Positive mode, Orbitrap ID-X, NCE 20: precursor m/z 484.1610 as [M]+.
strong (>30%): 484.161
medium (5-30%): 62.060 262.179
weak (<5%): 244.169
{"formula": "C26H30NO4S2+", "precursor_ion": "C26H30NO4S2+", "fragments": "262.179 C16H24NO2+; 244.169 C16H22NO+", "class": "Organoheterocyclic compounds > Quinuclidines", "smiles": "c1(C(O)(C(=O)OC2C[N+]3(CCCOc4ccccc4)CCC2CC3)c2cccs2)cccs1", "name": "Aclidinium"}
